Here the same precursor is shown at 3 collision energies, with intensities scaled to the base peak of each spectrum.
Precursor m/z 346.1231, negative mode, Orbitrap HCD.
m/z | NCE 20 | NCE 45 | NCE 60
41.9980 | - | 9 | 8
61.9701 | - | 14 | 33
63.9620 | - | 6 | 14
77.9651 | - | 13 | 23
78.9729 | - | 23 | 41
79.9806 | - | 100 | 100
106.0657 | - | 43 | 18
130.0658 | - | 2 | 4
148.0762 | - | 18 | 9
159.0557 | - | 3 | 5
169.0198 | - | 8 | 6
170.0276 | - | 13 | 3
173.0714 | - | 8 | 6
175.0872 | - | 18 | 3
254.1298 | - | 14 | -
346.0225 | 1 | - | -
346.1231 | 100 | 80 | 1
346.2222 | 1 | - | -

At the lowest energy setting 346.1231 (C17H20N3O3S-) is the base peak; at the highest, 79.9806 (H2NO2S-) is.
Adduct: [M-H]-
Fragments: 175.0872 C10H11N2O-; 170.0276 C7H8NO2S-; 148.0762 C9H10NO-; 106.0657 C7H8N-; 79.9806 H2NO2S-; 78.9729 HNO2S-; 77.9651 NO2S-; 63.9620 O2S-
Formula: C17H21N3O3S
Smiles: Cc1c(C(=O)N2CCCC2c2cccn2C)cccc1S(N)(=O)=O
